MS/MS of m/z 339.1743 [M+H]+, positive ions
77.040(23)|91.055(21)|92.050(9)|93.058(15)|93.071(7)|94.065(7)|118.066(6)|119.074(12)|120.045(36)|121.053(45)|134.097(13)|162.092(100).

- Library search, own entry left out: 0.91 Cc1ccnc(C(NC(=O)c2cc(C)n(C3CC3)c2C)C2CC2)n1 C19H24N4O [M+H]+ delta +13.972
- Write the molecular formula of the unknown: C17H26N2O3S
- Key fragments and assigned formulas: 162.092 C10H12NO+; 121.053 C7H7NO+; 120.045 C7H6NO+; 91.055 C7H7+; 77.040 C6H5+
- Annotated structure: Cc1cc(C(=O)NC2CCCCC2S(C)(=O)=O)c(C)n1C1CC1
- MS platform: Bruker timsTOF Pro 2
- Energy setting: 60 eV
- CCS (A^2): 180.8
